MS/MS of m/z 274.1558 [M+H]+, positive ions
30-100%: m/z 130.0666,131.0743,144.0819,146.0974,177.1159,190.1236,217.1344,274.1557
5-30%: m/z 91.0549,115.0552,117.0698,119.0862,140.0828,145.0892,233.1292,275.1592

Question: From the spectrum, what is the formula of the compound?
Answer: C15H19N3O2
Question: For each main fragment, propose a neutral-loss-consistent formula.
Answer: 177.1159 C11H15NO+, 146.0974 C10H12N+, 144.0819 C10H10N+
Question: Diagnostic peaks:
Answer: 91.0549 = benzyl/tropylium
Question: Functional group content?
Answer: tertiary amine, benzene ring, morpholine
Question: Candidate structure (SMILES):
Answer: c1ccc(C2CN(Cc3nonc3C)CCO2)c(C)c1
Question: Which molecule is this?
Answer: 4-[(4-methyl-1,2,5-oxadiazol-3-yl)methyl]-2-(2-methylphenyl)morpholine
Question: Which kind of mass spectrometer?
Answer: Bruker timsTOF Pro 2
Question: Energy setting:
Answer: stepped 20/40/60 eV
